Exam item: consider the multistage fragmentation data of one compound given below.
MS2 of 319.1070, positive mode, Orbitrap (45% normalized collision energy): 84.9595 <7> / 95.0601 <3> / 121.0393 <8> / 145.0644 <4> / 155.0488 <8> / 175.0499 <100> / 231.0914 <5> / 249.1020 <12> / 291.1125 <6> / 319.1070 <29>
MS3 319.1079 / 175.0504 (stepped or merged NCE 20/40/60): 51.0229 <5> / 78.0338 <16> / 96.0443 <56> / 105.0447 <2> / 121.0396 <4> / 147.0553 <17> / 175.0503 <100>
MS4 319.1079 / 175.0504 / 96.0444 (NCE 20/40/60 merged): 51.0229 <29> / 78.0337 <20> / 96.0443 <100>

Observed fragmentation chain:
C19H15N2O3+, minus C10H8O gives C9H7N2O2+
{"adduct": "[M+H]+", "formula": "C19H14N2O3", "smiles": "O=C1CC2c3ccccc3C1C1C(=O)N(c3cccnc3)C(=O)C21"}
